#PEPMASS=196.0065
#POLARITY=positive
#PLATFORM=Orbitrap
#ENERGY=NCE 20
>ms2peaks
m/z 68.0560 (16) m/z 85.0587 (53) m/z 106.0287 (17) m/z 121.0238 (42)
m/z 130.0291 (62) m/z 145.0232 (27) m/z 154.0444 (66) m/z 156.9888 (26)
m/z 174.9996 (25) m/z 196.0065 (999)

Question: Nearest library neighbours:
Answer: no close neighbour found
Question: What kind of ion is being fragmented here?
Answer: [M+H]+
Question: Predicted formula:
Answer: C8H5NO3S
Question: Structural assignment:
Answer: n1c(C(=O)O)csc1-c1ccco1
